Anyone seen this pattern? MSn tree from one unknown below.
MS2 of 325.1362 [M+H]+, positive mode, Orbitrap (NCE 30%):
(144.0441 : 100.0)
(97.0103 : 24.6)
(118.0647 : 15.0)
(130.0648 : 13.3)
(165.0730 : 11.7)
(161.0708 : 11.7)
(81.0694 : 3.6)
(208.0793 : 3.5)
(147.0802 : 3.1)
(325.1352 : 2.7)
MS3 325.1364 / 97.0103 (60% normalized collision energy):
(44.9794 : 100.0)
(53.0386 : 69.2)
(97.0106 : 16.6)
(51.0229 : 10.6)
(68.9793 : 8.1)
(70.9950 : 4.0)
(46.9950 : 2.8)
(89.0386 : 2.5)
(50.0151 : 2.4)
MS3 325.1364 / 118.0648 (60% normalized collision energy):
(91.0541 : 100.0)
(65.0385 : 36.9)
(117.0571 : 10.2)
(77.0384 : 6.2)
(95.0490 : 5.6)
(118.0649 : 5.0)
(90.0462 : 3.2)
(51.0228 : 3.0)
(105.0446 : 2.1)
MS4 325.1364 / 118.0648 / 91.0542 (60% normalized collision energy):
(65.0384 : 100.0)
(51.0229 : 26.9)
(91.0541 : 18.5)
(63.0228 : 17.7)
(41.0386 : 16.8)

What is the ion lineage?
C19H21N2OS+, minus C14H16N2O gives C5H5S+
C19H21N2OS+, minus C11H13NOS gives C8H8N+, minus CHN gives C7H7+
1. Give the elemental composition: C19H20N2OS
2. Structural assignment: O=C(NCC1(c2ccsc2)CCCC1)c1cc2ccccc2[nH]1
